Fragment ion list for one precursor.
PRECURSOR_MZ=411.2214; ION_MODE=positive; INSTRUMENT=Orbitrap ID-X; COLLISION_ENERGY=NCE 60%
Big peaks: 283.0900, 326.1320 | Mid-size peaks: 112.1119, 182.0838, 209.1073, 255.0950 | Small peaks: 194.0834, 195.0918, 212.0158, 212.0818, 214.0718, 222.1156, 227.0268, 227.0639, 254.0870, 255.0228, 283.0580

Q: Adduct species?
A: [M+H]+
Q: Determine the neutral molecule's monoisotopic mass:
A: 410.2140
Q: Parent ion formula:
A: C23H31N4OS+
Q: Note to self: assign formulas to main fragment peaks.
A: 326.1320 C18H20N3OS+, 283.0900 C16H15N2OS+, 182.0838 C12H10N2+
Q: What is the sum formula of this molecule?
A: C23H30N4OS
Q: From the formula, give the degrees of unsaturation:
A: 11
Q: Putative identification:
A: N-[2-(PIPERIDIN-1-YL)ETHYL]-4-[6-(THIOMORPHOLIN-4-YL)PYRIDIN-3-YL]BENZAMIDE
Q: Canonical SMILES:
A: O=C(NCCN1CCCCC1)c1ccc(-c2ccc(N3CCSCC3)nc2)cc1
